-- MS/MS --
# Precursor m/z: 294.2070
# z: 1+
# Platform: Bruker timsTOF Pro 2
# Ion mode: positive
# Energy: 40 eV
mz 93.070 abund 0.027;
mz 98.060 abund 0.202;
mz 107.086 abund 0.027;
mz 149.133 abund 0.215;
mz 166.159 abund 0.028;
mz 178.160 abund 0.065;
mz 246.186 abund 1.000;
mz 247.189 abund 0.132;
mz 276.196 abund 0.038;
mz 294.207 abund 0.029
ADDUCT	[M+H]+
CANDIDATE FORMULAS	C10H27N7OS (-0.2 ppm), C17H27NO3 (+2.1 ppm), C15H29F2NS (+2.9 ppm), C11H28N5O2P (+5.7 ppm), C10H24FN7O2 (+7.4 ppm); 9 CHNOPSFCl formulas within 10 ppm
FORMULA	C17H27NO3
FRAGMENTS	246.186 C16H24NO+, 149.133 C11H17+, 98.060 C5H8NO+
SMILES	O=C(NCC1C2CC3CC(C2)CC1C3)C1(O)CCOCC1
